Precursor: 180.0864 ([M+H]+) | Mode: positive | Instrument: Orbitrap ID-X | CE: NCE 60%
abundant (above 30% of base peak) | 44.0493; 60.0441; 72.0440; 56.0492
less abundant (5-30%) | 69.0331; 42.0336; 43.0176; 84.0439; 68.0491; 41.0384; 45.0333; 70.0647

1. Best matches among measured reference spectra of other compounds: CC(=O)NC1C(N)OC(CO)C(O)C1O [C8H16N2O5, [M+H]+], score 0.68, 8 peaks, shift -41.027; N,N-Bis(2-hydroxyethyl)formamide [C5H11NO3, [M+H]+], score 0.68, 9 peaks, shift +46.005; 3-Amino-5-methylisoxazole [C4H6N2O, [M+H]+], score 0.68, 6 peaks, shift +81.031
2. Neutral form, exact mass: 179.0794
3. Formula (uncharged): C6H13NO5
4. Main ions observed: 72.0440 C3H6NO+, 60.0441 C2H6NO+, 44.0493 C2H6N+
5. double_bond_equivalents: 1
6. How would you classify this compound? Carbohydrates and carbohydrate conjugates
7. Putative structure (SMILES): NC(C=O)C(O)C(O)C(O)CO
8. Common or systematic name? (2R,3R,4S,5R)-2-amino-3,4,5,6-tetrahydroxyhexanal
9. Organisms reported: Escherichia coli
